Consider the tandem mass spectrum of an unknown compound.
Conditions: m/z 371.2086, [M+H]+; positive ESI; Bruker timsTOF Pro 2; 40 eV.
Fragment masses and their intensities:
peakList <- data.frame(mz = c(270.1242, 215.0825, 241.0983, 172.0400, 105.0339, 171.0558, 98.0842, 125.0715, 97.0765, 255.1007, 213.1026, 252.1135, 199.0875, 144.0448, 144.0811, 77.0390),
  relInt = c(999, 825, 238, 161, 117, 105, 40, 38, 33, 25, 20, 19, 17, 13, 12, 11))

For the [M+H]+ case the neutral comes to 371.2086 - 1.0073 = 370.2013 Da.
Filtering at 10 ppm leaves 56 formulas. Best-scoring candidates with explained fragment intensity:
C13H26N10OS +0.4 ppm, 93%
C11H28FN8O3P +2.0 ppm, 89%
C20H26N4O3 +2.2 ppm, 100%
C15H27ClN8O +4.6 ppm, 93%
The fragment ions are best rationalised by C20H26N4O3 (delta +2.2 ppm, RDBE 10).
Explained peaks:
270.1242 C15H16N3O2+, loss of C5H11NO
241.0983 C14H13N2O2+, loss of C6H14N2O
215.0825 C12H11N2O2+, loss of C8H16N2O
172.0400 C10H6NO2+, loss of C10H21N3O
171.0558 C10H7N2O+, loss of C10H20N2O2
125.0715 C6H9N2O+, loss of C14H18N2O2
98.0842 C5H10N2+, loss of C15H17N2O3
Final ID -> CCN(CC)C(=O)CN1CCN(C(=O)c2cc(-c3ccccc3)on2)CC1 | C20H26N4O3
